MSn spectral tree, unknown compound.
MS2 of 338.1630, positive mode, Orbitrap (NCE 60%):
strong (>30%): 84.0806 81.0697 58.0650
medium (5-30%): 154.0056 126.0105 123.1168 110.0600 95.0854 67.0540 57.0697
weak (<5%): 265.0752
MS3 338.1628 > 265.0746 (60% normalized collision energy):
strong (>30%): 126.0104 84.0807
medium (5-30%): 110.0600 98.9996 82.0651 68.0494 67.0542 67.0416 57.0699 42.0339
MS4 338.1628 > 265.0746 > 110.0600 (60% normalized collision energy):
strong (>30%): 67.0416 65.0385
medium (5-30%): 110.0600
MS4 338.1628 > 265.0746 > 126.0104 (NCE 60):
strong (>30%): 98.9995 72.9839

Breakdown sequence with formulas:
C17H25ClN3O2+ -(C4H11N)-> C13H14ClN2O2+ -(C7H6ClNO)-> C6H8NO+
C17H25ClN3O2+ -(C4H11N)-> C13H14ClN2O2+ -(C7H9NO2)-> C6H5ClN+
1. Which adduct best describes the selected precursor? [M+H]+
2. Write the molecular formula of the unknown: C17H24ClN3O2
3. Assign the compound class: Carboxylic acids and derivatives / Amino acids, peptides, and analogues
4. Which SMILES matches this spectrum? CC1(C)CC(NC(=O)C(=O)Nc2ccc(Cl)cc2)CC(C)(C)N1
